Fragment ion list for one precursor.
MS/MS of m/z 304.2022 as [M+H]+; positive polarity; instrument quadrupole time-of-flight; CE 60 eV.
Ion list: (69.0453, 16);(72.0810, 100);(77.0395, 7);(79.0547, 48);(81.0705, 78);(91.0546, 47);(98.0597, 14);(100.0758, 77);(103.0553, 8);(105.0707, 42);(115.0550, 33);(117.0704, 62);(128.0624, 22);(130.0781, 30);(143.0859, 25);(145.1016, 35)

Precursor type [M+H]+; M(neutral) = 304.2022 - 1.0073 = 303.1949 Da.
10 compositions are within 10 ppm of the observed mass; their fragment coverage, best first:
C17H25N3O2 +0.8 ppm, 100%
C13H21N9 +9.7 ppm, 88%
C10H22FN9O +5.9 ppm, 85%
C14H26FN3O3 -3.0 ppm, 62%
Of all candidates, C17H25N3O2 explains the product ions best (+0.8 ppm, RDBE 7).
Key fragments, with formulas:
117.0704 C9H9+, loss of C8H17N3O2
100.0758 C5H10NO+, loss of C12H16N2O
91.0546 C7H7+, loss of C10H19N3O2; benzyl/tropylium
79.0547 C6H7+, loss of C11H19N3O2
72.0810 C4H10N+, loss of C13H16N2O2
Putative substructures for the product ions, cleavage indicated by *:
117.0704 *C1(*)Cc2ccccc2C1
100.0758 *CC(C)(C)C(N)=O
79.0547 *c1ccccc1*
72.0810 *NCC(*)(C)C
Everything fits CC1(CNC(=O)NCC(C)(C)C(N)=O)Cc2ccccc2C1, a C17H25N3O2 molecule.
